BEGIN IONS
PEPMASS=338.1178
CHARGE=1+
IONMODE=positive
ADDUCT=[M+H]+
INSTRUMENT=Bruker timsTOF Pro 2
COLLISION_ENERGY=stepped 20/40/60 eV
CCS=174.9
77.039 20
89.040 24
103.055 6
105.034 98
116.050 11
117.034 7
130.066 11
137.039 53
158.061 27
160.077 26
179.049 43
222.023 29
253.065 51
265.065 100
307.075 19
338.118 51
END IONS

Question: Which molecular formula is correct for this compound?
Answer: C15H19N3O4S
Question: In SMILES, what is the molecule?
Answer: CNC(=O)CCN(C)S(=O)(=O)c1nc(C)oc1-c1ccccc1
